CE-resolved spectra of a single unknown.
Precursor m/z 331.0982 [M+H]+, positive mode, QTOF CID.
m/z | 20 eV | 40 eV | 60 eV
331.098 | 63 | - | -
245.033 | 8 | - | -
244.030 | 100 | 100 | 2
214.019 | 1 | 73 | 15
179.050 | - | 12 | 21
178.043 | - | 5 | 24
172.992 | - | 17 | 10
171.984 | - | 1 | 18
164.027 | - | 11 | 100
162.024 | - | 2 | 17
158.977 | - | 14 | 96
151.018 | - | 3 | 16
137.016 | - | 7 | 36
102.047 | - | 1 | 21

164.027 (C9H7ClN+) becomes the base peak at high energy, while 244.030 (C11H12Cl2NO+) holds that role at low energy.
Fragment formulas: 244.030 C11H12Cl2NO+, 214.019 C10H10Cl2N+, 178.043 C10H9ClN+, 172.992 C8H7Cl2+, 171.984 C8H6Cl2+, 164.027 C9H7ClN+, 162.024 C10H7Cl+, 158.977 C7H5Cl2+. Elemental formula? C15H20Cl2N2O2. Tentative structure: CCNC(=O)CCN1CCOC(c2ccc(Cl)c(Cl)c2)C1.
